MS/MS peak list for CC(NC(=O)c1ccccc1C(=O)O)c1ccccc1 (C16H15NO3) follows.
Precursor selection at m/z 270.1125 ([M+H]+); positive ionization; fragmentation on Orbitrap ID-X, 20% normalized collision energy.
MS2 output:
# Product m/z	Intensity
105.0697	100.0
148.0392	18.4
149.0232	32.2
166.0498	8.6
